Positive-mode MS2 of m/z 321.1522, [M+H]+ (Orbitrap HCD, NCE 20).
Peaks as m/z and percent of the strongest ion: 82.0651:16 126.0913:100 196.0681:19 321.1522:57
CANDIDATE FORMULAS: C16H18F2N4O (+0.2 ppm), C13H19F3N4O2 (-3.4 ppm), C12H25N4O2PS (+4.2 ppm), C14H23F2N2O2P (-5.0 ppm); 19 CHNOPSFCl formulas within 5 ppm
FORMULA: C16H18F2N4O
GROUPS: amide; secondary amine; benzene ring; pyrrolidine; pyrazole; aryl fluoride
SMILES: O=C(CCC1CCNC1)Nc1cc(-c2cc(F)cc(F)c2)[nH]n1
NAME: N-[5-(3,5-difluorophenyl)-1H-pyrazol-3-yl]-3-(pyrrolidin-3-yl)propanamide
